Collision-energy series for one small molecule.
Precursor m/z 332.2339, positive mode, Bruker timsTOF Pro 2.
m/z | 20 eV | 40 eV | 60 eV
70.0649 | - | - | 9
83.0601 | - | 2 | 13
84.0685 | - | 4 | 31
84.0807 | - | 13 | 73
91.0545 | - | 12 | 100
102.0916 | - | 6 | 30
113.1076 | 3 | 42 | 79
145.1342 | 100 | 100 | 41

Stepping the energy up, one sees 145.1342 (C7H17N2O+) lose its lead to 91.0545 (C7H7+).
- What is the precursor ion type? [M+H]+
- Formula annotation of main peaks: 145.1342 C7H17N2O+; 113.1076 C6H13N2+; 102.0916 C5H12NO+; 91.0545 C7H7+; 84.0807 C5H10N+; 84.0685 C4H8N2+; 83.0601 C4H7N2+
- Composition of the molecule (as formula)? C19H29N3O2
- Please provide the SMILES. COCCN1CCN(C(=O)NC(Cc2ccccc2)C2CC2)CC1
- Compound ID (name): N-(1-cyclopropyl-2-phenylethyl)-4-(2-methoxyethyl)piperazine-1-carboxamide
